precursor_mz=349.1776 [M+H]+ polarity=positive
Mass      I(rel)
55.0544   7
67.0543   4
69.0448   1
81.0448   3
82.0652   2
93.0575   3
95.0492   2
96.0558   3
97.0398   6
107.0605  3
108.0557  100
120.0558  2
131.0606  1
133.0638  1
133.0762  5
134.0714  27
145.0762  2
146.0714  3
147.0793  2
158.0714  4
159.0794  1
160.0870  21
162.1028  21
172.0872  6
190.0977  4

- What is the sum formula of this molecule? C19H20N6O
- Looking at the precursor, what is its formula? C19H21N6O+
- Assigned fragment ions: 162.1028 C9H12N3+, 160.0870 C9H10N3+, 134.0714 C7H8N3+, 108.0557 C5H6N3+, 55.0544 C4H7+
- Any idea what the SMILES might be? O=C(Nc1ccc(-c2cnc[nH]2)cc1)C1CCN(c2cnccn2)CC1
- Which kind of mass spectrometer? Orbitrap ID-X
- Which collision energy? NCE 60
